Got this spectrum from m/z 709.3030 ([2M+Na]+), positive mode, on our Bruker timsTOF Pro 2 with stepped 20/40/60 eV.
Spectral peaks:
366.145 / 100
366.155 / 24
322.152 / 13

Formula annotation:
C15H25N3O4S
